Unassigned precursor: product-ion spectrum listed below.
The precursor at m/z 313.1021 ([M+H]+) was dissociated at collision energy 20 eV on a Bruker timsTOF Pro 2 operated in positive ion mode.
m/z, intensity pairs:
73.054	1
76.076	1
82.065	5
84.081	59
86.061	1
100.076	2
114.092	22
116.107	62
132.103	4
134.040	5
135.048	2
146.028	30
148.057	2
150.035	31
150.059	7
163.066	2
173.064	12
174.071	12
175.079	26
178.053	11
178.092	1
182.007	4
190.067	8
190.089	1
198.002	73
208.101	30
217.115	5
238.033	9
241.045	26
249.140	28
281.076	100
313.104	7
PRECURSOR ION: C14H18FN2O3S+
FRAGMENTS: 281.076 C13H14FN2O2S+, 241.045 C10H10FN2O2S+, 238.033 C11H9FNO2S+, 198.002 C8H5FNO2S+, 178.053 C6H12NO3S+, 116.107 C6H14NO+, 114.092 C6H12NO+, 84.081 C5H10N+
NEUTRAL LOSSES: CH4O (methanol) to 281.076
FORMULA: C14H17FN2O3S
RDBE: 7
SMILES: COCCN(CC=C)S(=O)(=O)c1c[nH]c2cccc(F)c12
